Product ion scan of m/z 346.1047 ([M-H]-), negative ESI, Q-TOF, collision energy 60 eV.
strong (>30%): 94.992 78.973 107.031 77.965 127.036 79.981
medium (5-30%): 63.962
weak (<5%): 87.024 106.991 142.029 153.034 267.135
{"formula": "C14H19F2N3O3S", "groups": "amide; sulfonamide; benzene ring; piperidine", "smiles": "N(CC1CCCN(C(=O)c2ccc(C(F)F)cc2)C1)S(N)(=O)=O"}
